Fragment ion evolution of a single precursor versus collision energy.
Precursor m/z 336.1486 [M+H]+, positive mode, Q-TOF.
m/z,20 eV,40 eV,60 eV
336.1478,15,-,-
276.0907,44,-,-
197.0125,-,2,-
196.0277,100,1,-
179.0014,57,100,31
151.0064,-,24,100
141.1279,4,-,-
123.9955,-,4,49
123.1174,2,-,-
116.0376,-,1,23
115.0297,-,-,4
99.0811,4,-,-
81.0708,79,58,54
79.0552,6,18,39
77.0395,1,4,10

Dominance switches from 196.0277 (C8H7ClN3O+) to 151.0064 (C7H4ClN2+) across the collision energy range.
1. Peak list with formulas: 276.0907 C14H15ClN3O+, 196.0277 C8H7ClN3O+, 179.0014 C8H4ClN2O+, 151.0064 C7H4ClN2+, 116.0376 C7H4N2+, 81.0708 C6H9+, 79.0552 C6H7+, 77.0395 C6H5+
2. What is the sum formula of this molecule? C17H22ClN3O2
3. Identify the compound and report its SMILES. CC(C)OC1CCC(NC(=O)c2ncc3cc(Cl)ccn23)CC1
